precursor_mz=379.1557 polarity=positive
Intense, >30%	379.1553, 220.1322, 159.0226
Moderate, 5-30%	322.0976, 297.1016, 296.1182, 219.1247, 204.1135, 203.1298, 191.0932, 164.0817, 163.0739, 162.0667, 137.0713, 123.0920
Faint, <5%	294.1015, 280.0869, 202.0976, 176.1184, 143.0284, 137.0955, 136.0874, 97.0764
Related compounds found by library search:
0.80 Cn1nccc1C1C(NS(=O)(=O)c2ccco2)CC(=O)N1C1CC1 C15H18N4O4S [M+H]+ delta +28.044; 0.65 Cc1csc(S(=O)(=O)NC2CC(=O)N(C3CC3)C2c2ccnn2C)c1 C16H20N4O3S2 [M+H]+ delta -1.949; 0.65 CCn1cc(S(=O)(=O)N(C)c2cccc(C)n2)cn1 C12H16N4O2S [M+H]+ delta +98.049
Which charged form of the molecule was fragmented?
[M+H]+
Write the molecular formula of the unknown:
C16H22N6O3S
Interpret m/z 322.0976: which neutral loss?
C3H7N
Structure, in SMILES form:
Cc1c(S(=O)(=O)NC2CC(=O)N(C3CC3)C2c2ccnn2C)cnn1C
Instrument:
Bruker timsTOF Pro 2
Which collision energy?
20 eV
Collision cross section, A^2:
190.5
